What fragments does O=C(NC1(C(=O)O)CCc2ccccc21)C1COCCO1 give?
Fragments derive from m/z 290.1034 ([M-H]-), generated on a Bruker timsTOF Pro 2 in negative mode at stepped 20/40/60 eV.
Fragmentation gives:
strong (>30%): 202.0875
medium (5-30%): 130.0659 184.0767 246.1141
weak (<5%): 86.0250 115.0549 174.0920
